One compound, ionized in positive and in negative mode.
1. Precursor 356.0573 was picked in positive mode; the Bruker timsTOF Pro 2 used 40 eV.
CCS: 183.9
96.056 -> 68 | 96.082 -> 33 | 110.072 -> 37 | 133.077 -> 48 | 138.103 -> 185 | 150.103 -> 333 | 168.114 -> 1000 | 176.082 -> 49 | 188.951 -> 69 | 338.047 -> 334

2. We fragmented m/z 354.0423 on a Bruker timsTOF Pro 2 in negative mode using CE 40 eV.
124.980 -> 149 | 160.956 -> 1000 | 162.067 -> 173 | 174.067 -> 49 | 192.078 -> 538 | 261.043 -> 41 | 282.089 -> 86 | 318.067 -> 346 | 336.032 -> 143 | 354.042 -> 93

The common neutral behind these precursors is 355.0500 from 356.0573 as [M+H]+; 355.0496 from 354.0423 as [M-H]-.
1. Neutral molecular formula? C15H15Cl2N3O3
2. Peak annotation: from the [M+H]+ precursor, 338.047 C15H14Cl2N3O2+, 188.951 C7H3Cl2O2+, 168.114 C8H14N3O+, 150.103 C8H12N3+, 138.103 C7H12N3+
3. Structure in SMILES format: O=C(Nc1cc(C2CCOCC2)[nH]n1)c1c(O)cc(Cl)cc1Cl
